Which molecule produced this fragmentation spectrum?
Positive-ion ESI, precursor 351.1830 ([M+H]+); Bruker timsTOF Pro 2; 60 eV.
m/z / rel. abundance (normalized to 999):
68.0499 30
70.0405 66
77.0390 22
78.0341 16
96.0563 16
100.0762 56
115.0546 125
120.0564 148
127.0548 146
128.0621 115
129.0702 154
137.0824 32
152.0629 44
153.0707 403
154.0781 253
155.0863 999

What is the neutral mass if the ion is [M+H]+? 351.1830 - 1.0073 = 350.1757 Da.
formula_candidates=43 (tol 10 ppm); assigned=C20H22N4O2; error=+4.1 ppm; rdbe=12
Interpreting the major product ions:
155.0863 C12H11+, loss of C8H12N4O2
154.0781 C12H10+, loss of C8H13N4O2
153.0707 C12H9+, loss of C8H14N4O2
129.0702 C10H9+, loss of C10H14N4O2
128.0621 C10H8+, loss of C10H15N4O2
127.0548 C10H7+, loss of C10H16N4O2
120.0564 C6H6N3+, loss of C14H17NO2
100.0762 C5H10NO+, loss of C15H13N3O
70.0405 C2H4N3+, loss of C18H19NO2
Fragment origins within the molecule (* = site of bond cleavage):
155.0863 *C(C)c1ccc2ccccc2c1
154.0781 *C(C)c1ccc2ccccc2c1
153.0707 *C(C)c1ccc2ccccc2c1
129.0702 *c1ccc2ccccc2c1
What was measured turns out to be COC1CC(c2ncn[nH]2)N(C(=O)C(C)c2ccc3ccccc3c2)C1, i.e. C20H22N4O2.
